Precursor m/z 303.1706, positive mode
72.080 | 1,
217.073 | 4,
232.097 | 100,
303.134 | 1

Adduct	[M+H]+
Formula	C17H22N2O3
Precursor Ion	C17H23N2O3+
Smiles	C1CCCN1Cc1c(C)[nH]c2c(OC)ccc(OC)c2c1=O
Instrument	Orbitrap ID-X
Collision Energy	NCE 30
